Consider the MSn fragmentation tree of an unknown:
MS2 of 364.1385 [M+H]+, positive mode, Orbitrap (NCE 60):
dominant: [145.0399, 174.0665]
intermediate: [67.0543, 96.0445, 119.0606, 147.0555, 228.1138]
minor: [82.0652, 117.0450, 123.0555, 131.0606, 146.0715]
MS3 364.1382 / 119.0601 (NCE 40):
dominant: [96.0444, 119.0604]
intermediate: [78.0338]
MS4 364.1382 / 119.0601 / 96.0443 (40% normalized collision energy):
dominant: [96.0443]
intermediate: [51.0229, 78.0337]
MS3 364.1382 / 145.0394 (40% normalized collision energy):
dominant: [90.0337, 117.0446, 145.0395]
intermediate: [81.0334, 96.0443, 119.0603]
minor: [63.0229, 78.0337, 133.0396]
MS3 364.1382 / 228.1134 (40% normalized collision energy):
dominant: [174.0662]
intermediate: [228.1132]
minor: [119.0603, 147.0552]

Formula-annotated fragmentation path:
C17H17F3N5O+, minus C10H10F3N3O gives C7H7N2+
C17H17F3N5O+, minus C9H12F3N3 gives C8H5N2O+
C17H17F3N5O+, minus C4H3F3N2 gives C13H14N3O+
Molecular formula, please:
C17H16F3N5O
Annotated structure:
O=C(c1cnc2ccccn12)N1CCC(n2ccc(C(F)(F)F)n2)CC1
